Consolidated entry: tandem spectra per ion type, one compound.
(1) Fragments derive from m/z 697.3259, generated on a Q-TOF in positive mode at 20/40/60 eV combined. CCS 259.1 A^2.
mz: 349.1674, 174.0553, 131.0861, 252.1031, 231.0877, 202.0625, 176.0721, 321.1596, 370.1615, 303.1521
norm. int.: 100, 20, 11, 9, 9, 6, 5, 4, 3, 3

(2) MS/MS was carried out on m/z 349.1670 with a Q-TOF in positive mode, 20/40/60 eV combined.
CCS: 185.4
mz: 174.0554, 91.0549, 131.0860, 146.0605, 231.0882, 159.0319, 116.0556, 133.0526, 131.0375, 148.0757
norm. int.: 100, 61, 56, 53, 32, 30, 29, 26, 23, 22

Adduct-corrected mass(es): 348.1593 from 697.3259 as [2M+H]+, 348.1597 from 349.1670 as [M+H]+.
Top-ranked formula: C20H20N4O2
MS2 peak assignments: from the [M+H]+ precursor, 231.0882 C11H11N4O2+, 146.0605 C9H8NO+, 133.0526 C6H5N4+, 131.0860 C10H11+, 91.0549 C7H7+
Putative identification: 4-(2-benzylazetidine-1-carbonyl)-1-(3-methoxyphenyl)-1H-1,2,3-triazole
Output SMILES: COc1cccc(-n2cc(C(=O)N3CCC3Cc3ccccc3)nn2)c1
